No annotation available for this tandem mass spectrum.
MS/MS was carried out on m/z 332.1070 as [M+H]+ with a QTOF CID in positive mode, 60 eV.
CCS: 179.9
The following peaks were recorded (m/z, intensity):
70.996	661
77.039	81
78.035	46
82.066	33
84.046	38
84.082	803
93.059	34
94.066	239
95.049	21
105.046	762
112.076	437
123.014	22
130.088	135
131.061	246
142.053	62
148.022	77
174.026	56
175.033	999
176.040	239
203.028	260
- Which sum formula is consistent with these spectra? C16H17N3O3S
- Top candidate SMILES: O=C(O)C1CCN(C(=O)Cc2csc(-c3cccnc3)n2)CC1
